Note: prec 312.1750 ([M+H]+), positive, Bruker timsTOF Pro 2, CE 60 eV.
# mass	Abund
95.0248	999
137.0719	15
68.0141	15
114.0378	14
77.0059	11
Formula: C15H25N3O2S
Fragments: 95.0248 C4H3N2O+
Smiles: CCC1(CC)CN(C(=O)c2cnn(C(C)C)c2)CCS1=O
